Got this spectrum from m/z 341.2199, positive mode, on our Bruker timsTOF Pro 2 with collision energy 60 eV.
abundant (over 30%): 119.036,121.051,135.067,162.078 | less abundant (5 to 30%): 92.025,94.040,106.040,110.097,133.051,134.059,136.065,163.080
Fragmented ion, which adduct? [M+H]+. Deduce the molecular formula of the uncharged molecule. C17H24N8. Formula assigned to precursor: C17H25N8+. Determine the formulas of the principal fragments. 162.078 C7H8N5+; 121.051 C5H5N4+; 119.036 C5H3N4+. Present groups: tertiary amine; piperidine; imidazole; pyrazole; pyrimidine. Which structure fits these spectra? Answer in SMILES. CN(CC1CCCN(C)C1c1ccnn1C)c1ncnc2nc[nH]c12.
